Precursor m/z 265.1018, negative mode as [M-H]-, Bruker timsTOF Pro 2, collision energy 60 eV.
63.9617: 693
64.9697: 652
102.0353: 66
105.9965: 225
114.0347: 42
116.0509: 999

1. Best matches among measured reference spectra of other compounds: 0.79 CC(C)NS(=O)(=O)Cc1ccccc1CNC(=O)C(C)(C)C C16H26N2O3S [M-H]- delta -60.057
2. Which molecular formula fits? C13H18N2O2S
3. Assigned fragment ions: 116.0509 C8H6N-; 114.0347 C8H4N-; 105.9965 C2H4NO2S-; 102.0353 C7H4N-; 64.9697 HO2S-; 63.9617 O2S-
4. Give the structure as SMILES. CC(C)C(C)NS(=O)(=O)Cc1ccc(C#N)cc1
